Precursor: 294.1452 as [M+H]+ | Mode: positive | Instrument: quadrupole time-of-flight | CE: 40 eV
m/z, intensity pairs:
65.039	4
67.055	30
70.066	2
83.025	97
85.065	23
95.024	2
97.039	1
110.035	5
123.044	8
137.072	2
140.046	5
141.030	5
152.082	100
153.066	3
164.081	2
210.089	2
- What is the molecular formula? C14H19N3O4
- Structure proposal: CCCc1nc(-c2noc(COC3CCOCC3)n2)co1
